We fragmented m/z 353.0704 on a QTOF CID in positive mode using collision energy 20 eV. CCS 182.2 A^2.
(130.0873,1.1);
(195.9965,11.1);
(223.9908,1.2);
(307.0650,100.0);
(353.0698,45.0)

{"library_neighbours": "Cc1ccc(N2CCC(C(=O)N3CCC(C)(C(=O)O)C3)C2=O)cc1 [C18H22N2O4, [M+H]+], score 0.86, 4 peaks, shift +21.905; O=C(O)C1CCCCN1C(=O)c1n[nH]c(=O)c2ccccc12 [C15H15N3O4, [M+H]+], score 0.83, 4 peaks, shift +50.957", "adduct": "[M+H]+", "formula": "C16H14ClFN2O4", "fragments": "307.0650 C15H13ClFN2O2+, 195.9965 C9H4ClFNO+", "neutral_losses": "CH2O2 (formic acid (or H2O + CO)) to 307.0650", "smiles": "CC1(C(=O)O)CCN(C(=O)c2cc(-c3cccc(Cl)c3F)no2)C1"}
